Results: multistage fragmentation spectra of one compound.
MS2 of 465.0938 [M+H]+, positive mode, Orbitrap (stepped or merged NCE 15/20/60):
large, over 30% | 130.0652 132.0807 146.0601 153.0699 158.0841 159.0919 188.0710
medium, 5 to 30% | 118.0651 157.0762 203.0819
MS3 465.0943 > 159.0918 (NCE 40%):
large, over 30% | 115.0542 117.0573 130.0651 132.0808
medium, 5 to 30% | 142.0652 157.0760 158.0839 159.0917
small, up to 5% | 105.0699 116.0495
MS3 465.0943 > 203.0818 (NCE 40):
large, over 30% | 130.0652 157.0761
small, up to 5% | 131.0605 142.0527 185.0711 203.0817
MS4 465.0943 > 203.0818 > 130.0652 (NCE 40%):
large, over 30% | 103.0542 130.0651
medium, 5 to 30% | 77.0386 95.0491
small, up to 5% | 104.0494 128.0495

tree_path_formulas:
C24H21N2O4S2+ -(C14H10O4S2)-> C10H11N2+
C24H21N2O4S2+ -(C13H10O2S2)-> C11H11N2O2+ -(C2H3NO2)-> C9H8N+
{"formula": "C24H20N2O4S2", "class": "Carboxylic acids and derivatives / Amino acids, peptides, and analogues", "smiles": "Cc1ccc(C#Cc2ccc(S(=O)(=O)NC(Cc3c[nH]c4ccccc34)C(=O)O)s2)cc1"}
